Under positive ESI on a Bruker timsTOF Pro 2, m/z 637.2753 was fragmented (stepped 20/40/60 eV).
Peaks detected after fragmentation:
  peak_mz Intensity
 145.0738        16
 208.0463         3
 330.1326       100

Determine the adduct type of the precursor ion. [2M+Na]+. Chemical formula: C17H17N5O. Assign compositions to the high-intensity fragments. 330.1326 C17H17N5NaO+; 208.0463 C10H7N3NaO+; 145.0738 C7H10N2Na+. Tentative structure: O=C(NCCc1ccccn1)Nc1cnn(-c2ccccc2)c1.
